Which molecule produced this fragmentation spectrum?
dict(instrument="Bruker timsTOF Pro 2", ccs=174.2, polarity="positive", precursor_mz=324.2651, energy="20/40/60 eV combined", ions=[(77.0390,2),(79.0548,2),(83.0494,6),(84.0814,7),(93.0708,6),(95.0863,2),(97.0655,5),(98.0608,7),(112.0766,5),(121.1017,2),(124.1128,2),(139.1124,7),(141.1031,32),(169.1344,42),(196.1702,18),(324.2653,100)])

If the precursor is [M+H]+, then M = 324.2651 - 1.0073 = 323.2578 Da.
Only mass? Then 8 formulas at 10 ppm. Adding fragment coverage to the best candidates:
C11H33N9S -0.4 ppm, 5%
C18H33N3O2 +1.7 ppm, 100%
C14H29N9 +10.0 ppm, 29%
The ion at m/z 169.1344 discriminates the candidates: C18H33N3O2 gives C9H17N2O+, while C14H29N9 offers no subformula.
With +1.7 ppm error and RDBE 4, C18H33N3O2 fits the fragments better than the alternatives.
Taking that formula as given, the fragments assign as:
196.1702 C12H22NO+, loss of C6H12N2O
169.1344 C9H17N2O+, loss of C9H17NO
141.1031 C7H13N2O+, loss of C11H21NO
139.1124 C9H15O+, loss of C9H19N3O
98.0608 C5H8NO+, loss of C13H26N2O
97.0655 C6H9O+, loss of C12H25N3O
93.0708 C7H9+, loss of C11H25N3O2
84.0814 C5H10N+, loss of C13H24N2O2; tetrahydropyridinium (piperidine type)
83.0494 C5H7O+, loss of C13H27N3O
Substructures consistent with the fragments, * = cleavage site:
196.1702 *CCCNC1C2CCCOC2C1(C)C
169.1344 *CCCN1CCCC(C(N)=O)C1
141.1031 *CN1CCCC(C(N)=O)C1
139.1124 *C1C2CCCOC2C1(C)C
Best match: CC1(C)C(NCCCN2CCCC(C(N)=O)C2)C2CCCOC21 [C18H33N3O2]
